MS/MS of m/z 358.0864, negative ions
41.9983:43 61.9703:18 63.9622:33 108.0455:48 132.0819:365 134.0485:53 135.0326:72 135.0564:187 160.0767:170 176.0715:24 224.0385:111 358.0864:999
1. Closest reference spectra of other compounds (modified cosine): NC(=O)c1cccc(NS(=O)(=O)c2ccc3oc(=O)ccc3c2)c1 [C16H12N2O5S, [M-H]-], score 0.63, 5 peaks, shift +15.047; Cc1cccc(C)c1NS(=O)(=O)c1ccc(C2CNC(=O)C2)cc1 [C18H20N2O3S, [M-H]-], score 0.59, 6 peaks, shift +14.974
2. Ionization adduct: [M-H]-
3. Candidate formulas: C17H17N3O4S (-0.8 ppm), C10H20ClFN5O4P (+3.1 ppm), C21H9N7 (+4.8 ppm); 54 CHNOPSFCl formulas within 5 ppm
4. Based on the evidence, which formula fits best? C17H17N3O4S
5. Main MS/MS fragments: 224.0385 C10H10NO3S-, 160.0767 C10H10NO-, 135.0564 C7H7N2O-, 134.0485 C7H6N2O-, 132.0819 C9H10N-, 108.0455 C6H6NO-, 63.9622 O2S-, 41.9983 CNO-
6. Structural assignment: O=C1CCCN1c1ccc(S(=O)(=O)Nc2cnc3c(c2)CCO3)cc1
7. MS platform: Orbitrap ID-X, MSn scans merged into one pseudo-MS2
8. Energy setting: NCE 20/40/45/60 merged
